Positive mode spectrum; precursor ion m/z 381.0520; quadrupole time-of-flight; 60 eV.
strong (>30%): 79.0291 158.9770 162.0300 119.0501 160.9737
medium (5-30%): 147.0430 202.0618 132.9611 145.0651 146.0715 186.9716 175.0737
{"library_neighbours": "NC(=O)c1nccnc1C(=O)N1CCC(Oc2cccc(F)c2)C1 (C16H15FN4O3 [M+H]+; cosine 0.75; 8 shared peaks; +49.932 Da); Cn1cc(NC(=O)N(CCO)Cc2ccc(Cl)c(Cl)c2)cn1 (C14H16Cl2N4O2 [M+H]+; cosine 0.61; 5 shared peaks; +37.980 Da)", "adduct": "[M+H]+", "candidate_formulas": "C16H14Cl2N4O3 (+1.1 ppm), C13H13N6O4PS (-2.5 ppm), C13H10FN6O5P (+3.4 ppm), C14H18ClO8P (+5.1 ppm), C13H17ClF4O4S (-6.6 ppm); 201 CHNOPSFCl formulas within 10 ppm", "formula": "C16H14Cl2N4O3", "fragments": "202.0618 C10H8N3O2+; 162.0300 C7H4N3O2+; 158.9770 C7H5Cl2+; 119.0501 C8H7O+; 79.0291 C4H3N2+", "smiles": "NC(=O)c1nccnc1C(=O)N1CCC(Oc2ccc(Cl)c(Cl)c2)C1"}
